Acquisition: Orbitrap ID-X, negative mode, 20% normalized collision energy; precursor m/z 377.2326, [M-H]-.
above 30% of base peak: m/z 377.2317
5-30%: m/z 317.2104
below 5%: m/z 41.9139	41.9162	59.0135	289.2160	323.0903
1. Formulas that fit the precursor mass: C22H34O5 (-2.0 ppm), C18H30F4N4 (-2.1 ppm), C13H28F2N10O (-4.5 ppm), C20H33F3O3 (+4.5 ppm), C19H35FO6 (-5.0 ppm); 14 CHNOPSFCl formulas within 5 ppm
2. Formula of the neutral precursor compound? C22H34O5
3. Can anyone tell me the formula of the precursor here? C22H33O5-
4. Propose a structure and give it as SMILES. CC(=O)OCC1=CC(=O)CC2C1(C)CCC(C)C2(C)CCC(C)CC(=O)O
